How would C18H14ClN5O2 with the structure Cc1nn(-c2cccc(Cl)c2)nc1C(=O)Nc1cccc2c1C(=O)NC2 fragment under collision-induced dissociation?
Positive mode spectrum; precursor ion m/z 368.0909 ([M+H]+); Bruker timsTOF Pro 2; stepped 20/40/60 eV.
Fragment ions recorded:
Ion m/z: 89.039, 99.000, 111.000, 115.029, 122.999, 123.995, 137.016, 151.006, 220.028, 350.081, 368.092
I(rel): 9, 6, 15, 7, 6, 5, 4, 21, 100, 52, 23
ion: C7H5+, -, C6H4Cl+, C7H3N2+, -, -, -, -, C10H7ClN3O+, C18H13ClN5O+, C18H15ClN5O2+
Collision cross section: 188.9
